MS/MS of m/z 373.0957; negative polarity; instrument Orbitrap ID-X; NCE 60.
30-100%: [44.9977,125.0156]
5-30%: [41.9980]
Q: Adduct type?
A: [M+HCOO]-
Q: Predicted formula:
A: C18H17ClN2O2
Q: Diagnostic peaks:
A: 41.9980 = cyanate
Q: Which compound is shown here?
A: 2-(4-chlorophenyl)-N-(5-oxo-1-phenylpyrrolidin-3-yl)acetamide
Q: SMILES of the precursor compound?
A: O=C(Cc1ccc(Cl)cc1)NC1CC(=O)N(c2ccccc2)C1
